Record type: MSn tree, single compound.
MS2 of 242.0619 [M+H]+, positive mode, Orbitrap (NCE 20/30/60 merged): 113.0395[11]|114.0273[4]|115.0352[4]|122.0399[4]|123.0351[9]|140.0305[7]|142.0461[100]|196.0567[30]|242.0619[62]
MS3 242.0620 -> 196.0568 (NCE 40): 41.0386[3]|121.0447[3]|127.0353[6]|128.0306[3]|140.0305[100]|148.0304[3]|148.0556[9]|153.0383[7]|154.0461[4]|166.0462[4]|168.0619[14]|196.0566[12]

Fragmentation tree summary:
C11H10F2NO3+ -(CH2O2)-> C10H8F2NO+
Assigned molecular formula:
C11H9F2NO3
Report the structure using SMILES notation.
O=C(O)C1CC(=O)N(c2ccc(F)cc2F)C1
What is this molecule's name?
1-(2,4-difluorophenyl)-5-oxopyrrolidine-3-carboxylic acid
